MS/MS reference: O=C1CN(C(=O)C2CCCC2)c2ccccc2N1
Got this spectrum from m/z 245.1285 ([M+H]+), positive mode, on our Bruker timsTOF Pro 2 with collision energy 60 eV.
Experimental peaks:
**High (over 30%)** 93.0578, 94.0651, 77.0392
**Mid (5 to 30%)** 69.0706, 121.0764, 119.0617, 131.0599, 104.0503, 92.0494
**Low (up to 5%)** 67.0560, 80.0512, 146.0605, 149.0708, 183.0914
